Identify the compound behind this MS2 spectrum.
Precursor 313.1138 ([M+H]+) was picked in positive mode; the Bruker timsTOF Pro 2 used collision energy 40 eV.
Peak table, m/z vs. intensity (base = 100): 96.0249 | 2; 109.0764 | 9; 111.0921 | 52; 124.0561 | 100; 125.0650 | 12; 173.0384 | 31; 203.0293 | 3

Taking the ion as [M+H]+, the neutral mass is 313.1138 - 1.0073 = 312.1065 Da.
50 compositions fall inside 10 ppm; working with C13H17FN4O2S (+2.9 ppm; RDBE 7).
Identify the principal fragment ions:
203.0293 C7H8FN2O2S+, loss of C6H10N2
173.0384 C6H9N2O2S+, loss of C7H9FN2
124.0561 C7H7FN+, loss of C6H11N3O2S
111.0921 C6H11N2+, loss of C7H7FN2O2S
109.0764 C6H9N2+, loss of C7H9FN2O2S
Bond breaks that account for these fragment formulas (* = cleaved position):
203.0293 *S(=O)(=O)NC(C)c1ncccc1F
173.0384 *S(=O)(=O)c1c(C)nn(C)c1C
124.0561 *C(C)c1ncccc1F
111.0921 *c1c(C)nn(C)c1C
The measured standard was N-[1-(3-fluoropyridin-2-yl)ethyl]-1,3,5-trimethyl-1H-pyrazole-4-sulfonamide (C13H17FN4O2S), SMILES Cc1nn(C)c(C)c1S(=O)(=O)NC(C)c1ncccc1F.
